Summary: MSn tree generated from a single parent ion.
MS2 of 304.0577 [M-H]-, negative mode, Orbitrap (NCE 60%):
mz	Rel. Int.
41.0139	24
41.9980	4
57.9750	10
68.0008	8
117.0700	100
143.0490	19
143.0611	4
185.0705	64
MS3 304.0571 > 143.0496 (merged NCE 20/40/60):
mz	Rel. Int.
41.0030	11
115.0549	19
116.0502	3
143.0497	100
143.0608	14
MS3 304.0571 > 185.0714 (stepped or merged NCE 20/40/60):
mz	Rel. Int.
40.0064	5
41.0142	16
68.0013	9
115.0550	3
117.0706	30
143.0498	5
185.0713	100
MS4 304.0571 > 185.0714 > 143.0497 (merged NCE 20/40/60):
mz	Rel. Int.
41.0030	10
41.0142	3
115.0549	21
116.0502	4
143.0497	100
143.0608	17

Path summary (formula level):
C14H14N3OS2- -(C4H7N3S2)-> C10H7O-
Q: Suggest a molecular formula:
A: C14H15N3OS2
Q: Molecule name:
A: N-[5-(ethylsulfanyl)-1,3,4-thiadiazol-2-yl]-2-phenylcyclopropanecarboxamide
Q: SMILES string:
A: CCSc1nnc(NC(=O)C2CC2c2ccccc2)s1
